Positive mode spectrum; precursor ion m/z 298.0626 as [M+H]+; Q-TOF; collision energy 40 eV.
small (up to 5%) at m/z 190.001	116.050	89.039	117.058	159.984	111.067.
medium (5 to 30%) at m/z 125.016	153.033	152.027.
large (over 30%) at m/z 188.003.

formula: C12H13Cl2N5
smiles: Cc1cc(Cl)c(NCc2nnnn2C2CC2)cc1Cl
name: 2,5-dichloro-N-[(1-cyclopropyl-1H-1,2,3,4-tetrazol-5-yl)methyl]-4-methylaniline
